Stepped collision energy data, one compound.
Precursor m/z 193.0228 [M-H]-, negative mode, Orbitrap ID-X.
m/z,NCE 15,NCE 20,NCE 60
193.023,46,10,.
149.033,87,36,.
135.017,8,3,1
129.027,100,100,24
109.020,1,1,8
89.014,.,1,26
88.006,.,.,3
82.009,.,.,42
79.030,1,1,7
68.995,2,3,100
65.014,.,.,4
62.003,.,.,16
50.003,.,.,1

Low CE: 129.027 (C5H3F2N2-) most intense. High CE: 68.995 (CF3-) most intense.
{"fragments": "149.033 C5H4F3N2-; 129.027 C5H3F2N2-; 89.014 C5HN2-; 68.995 CF3-; 62.003 C4N-", "formula": "C6H5F3N2O2", "smiles": "C(C(=O)O)n1ccc(C(F)(F)F)n1"}
